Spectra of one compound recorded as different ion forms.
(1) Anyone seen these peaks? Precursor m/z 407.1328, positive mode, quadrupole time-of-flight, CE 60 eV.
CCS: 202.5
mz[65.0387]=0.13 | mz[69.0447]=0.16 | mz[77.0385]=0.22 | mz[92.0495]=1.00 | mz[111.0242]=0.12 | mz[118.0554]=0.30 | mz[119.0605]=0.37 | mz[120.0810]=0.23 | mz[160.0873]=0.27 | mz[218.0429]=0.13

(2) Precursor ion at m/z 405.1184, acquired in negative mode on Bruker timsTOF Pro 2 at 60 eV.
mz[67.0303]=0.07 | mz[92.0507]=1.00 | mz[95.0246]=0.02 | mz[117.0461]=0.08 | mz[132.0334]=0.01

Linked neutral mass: 406.1255 from 407.1328 as [M+H]+, 406.1257 from 405.1184 as [M-H]-
formula: C19H17F3N4O3
fragments: from the [M-H]- precursor, 117.0461 C7H5N2-, 92.0507 C6H6N-, 67.0303 C3H3N2-
smiles: CC1NC(C(=O)Nc2cccc(OCC(F)(F)F)c2)=NN(c2ccccc2)C1=O
